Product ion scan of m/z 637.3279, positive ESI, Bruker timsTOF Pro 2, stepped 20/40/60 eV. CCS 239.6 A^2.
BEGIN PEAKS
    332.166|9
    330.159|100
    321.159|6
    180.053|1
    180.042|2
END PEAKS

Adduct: [2M+Na]+
Exact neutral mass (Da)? 307.1696
Top-ranked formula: C16H22FN3O2
Ring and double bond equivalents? 7
